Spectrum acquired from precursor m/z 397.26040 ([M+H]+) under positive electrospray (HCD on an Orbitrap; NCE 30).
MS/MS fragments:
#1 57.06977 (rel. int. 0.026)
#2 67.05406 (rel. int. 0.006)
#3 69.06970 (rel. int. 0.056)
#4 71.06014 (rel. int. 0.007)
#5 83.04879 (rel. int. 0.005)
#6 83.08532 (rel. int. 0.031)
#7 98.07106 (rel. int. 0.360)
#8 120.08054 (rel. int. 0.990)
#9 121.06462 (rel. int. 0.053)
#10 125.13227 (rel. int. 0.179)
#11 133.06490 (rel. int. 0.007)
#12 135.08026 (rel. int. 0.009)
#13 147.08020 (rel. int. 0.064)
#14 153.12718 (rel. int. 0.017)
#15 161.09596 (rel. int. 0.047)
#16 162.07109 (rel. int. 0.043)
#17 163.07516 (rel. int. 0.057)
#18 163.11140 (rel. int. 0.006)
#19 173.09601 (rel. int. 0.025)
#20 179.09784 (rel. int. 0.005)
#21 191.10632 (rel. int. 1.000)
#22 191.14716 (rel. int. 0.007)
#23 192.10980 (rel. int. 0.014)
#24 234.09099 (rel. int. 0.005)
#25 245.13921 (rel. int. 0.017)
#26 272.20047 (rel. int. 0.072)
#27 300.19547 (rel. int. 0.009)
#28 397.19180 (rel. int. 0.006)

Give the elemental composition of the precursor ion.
C23H33N4O2+
Ion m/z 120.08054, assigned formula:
C8H10N+
What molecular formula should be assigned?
C23H32N4O2
Structural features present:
amide; benzene ring; pyrazole
Structural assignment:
CC(C)C1CCC(C(=O)NC(Cc2ccccc2)C(=O)Nc2cnn(C)c2)CC1
